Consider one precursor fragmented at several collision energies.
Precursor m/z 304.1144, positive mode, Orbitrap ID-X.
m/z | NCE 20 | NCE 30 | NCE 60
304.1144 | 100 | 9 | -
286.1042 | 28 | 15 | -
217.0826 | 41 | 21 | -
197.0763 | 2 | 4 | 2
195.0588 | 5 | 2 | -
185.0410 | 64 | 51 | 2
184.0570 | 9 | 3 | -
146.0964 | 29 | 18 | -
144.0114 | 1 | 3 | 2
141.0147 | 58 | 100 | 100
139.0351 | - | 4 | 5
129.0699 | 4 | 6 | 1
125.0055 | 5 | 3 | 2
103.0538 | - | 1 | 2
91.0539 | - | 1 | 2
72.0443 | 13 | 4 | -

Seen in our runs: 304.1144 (C17H16F2NO2+) tops the low-energy scan, 141.0147 (C7H3F2O+) tops the high-energy scan.
Adduct:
[M+H]+
Identify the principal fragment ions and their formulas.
286.1042 C17H14F2NO+, 185.0410 C9H7F2O2+, 146.0964 C10H12N+, 141.0147 C7H3F2O+, 72.0443 C3H6NO+
Formula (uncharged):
C17H15F2NO2
Molecular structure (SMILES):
O=C(c1c(F)cccc1F)N1CCOC(c2ccccc2)C1
